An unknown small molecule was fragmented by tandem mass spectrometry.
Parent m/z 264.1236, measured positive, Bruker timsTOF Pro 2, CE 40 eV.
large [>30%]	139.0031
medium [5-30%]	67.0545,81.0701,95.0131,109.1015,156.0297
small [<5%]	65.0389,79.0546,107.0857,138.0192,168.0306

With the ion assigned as [M+H]+, the free molecule has mass 264.1236 - 1.0073 = 263.1163.
My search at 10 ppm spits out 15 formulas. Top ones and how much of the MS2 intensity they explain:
C14H17NO4 +2.1 ppm, 100%
C12H19F2NOS +3.0 ppm, 96%
C8H18N5O3P +6.1 ppm, 97%
Chosen: C14H17NO4. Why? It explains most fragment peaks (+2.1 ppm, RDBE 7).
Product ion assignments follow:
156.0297 C6H6NO4+, loss of C8H12
139.0031 C6H3O4+, loss of C8H15N
109.1015 C8H13+, loss of C6H5NO4
81.0701 C6H9+, loss of C8H9NO4
67.0545 C5H7+, loss of C9H11NO4
The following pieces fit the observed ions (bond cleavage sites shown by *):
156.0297 *N(*)C(=O)c1ccc(C(=O)O)o1
139.0031 *C(=O)c1ccc(C(=O)O)o1
109.1015 *CCCC1CCCC1*
81.0701 *CC1CCCC1*
Compound: O=C(O)c1ccc(C(=O)N2CCCC3CCCC32)o1; Formula: C14H17NO4
